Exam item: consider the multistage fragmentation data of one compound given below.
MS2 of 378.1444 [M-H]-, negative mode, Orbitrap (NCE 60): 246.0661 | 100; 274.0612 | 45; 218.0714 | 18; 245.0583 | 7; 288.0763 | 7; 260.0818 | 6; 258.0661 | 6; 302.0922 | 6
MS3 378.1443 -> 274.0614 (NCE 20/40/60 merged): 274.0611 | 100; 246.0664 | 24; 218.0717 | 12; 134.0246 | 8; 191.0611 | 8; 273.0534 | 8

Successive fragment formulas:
C21H20N3O4- -(C5H12O2)-> C16H8N3O2-
Question: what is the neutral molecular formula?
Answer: C21H21N3O4
Question: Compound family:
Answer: Diazanaphthalenes / Benzodiazines
Question: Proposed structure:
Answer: C#Cc1cccc(Nc2ncnc3cc(OCCOC)c(OCCO)cc23)c1
